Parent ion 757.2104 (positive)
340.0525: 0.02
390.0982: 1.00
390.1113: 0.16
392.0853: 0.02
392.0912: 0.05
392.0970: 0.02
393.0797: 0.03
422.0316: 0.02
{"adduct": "[2M+Na]+", "neutral_mass": "367.1103", "formula": "C18H17N5O2S", "precursor_ion": "C36H34N10NaO4S2+", "instrument": "Bruker timsTOF Pro 2", "collision_energy": "40 eV", "ccs": "257.0"}
